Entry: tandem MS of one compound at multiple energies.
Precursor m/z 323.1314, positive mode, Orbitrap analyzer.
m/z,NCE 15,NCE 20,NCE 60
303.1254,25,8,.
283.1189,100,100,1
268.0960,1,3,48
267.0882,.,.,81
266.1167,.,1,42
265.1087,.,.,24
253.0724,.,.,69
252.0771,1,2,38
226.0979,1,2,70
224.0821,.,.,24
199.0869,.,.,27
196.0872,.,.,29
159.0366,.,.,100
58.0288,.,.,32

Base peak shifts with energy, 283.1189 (C15H15N4O2+) first, then 159.0366 (C6H5F2N2O+) at the top of the ramp.
Question: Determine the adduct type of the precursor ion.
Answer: [M+H]+
Question: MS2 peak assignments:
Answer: 303.1254 C15H16FN4O2+, 283.1189 C15H15N4O2+, 268.0960 C14H12N4O2+, 267.0882 C14H11N4O2+, 266.1167 C15H14N4O+, 265.1087 C15H13N4O+, 253.0724 C13H9N4O2+, 252.0771 C14H10N3O2+
Question: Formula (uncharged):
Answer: C15H16F2N4O2
Question: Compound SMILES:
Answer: CNC(=O)c1ccc(C)c(NC(=O)c2cn(C)nc2C(F)F)c1
